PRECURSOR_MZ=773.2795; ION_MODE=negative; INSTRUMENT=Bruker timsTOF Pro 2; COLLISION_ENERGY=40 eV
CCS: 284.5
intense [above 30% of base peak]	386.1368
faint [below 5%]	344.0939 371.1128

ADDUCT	[2M-H]-
FORMULA	C19H21N3O6
FRAGMENTS	386.1368 C19H20N3O6-
